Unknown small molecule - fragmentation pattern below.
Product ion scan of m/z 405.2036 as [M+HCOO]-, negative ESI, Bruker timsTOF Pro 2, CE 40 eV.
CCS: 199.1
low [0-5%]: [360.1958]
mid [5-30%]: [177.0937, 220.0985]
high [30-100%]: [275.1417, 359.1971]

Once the [M+HCOO]- adduct is accounted for, M = 405.2036 - 44.9982 = 360.2054 Da.
40 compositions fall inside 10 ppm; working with C20H28N2O4 (+1.4 ppm; RDBE 8).
Breaking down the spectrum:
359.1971 C20H27N2O4-, loss of formic acid from the adduct (CH2O2)
275.1417 C15H19N2O3-, loss of C6H10O3
220.0985 C12H14NO3-, loss of C9H15NO3
177.0937 C11H13O2-, loss of C10H16N2O4
The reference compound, C(N)(=O)C1CCC(CNC(=O)c2cccc(OCC3CCCO3)c2)CC1, has the formula C20H28N2O4.
